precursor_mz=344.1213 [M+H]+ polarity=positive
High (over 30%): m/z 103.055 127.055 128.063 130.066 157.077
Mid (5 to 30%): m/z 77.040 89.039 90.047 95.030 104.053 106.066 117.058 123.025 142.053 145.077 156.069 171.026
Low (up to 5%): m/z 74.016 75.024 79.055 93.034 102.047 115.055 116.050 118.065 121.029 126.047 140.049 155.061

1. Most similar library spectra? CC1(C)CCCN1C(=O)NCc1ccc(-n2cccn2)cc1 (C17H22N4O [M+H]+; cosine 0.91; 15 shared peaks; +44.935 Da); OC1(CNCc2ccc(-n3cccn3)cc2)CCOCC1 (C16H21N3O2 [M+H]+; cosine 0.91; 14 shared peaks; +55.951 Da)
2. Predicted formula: C18H15F2N3O2
3. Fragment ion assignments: 171.026 C8H5F2O2+, 157.077 C10H9N2+, 127.055 C7H8FO+, 121.029 C7H5O2+, 118.065 C8H8N+, 95.030 C6H4F+
4. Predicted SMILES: O=C(NCc1ccc(-n2cccn2)cc1)c1ccccc1OC(F)F
5. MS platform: Bruker timsTOF Pro 2
6. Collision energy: 60 eV
7. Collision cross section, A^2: 179.0
